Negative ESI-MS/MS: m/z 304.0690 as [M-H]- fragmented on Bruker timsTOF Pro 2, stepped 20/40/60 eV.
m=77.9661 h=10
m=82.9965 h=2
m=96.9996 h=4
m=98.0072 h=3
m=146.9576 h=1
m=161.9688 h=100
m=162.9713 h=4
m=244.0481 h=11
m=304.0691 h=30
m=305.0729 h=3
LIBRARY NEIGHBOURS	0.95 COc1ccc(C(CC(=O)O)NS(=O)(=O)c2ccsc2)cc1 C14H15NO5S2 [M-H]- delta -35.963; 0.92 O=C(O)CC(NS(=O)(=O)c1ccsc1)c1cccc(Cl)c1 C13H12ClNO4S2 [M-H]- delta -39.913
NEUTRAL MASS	305.0756
CANDIDATE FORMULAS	C12H19NO4S2 (+2.4 ppm), C10H16N3O6P (-4.6 ppm), C12H14ClF2N3O2 (+6.6 ppm), C11H14F2N3O3P (+7.2 ppm); 53 CHNOPSFCl formulas within 10 ppm
FORMULA	C12H19NO4S2
SMILES	CC(C)(C)CC(CC(=O)O)NS(=O)(=O)c1ccsc1
NAME	5,5-dimethyl-3-(thiophene-3-sulfonamido)hexanoic acid
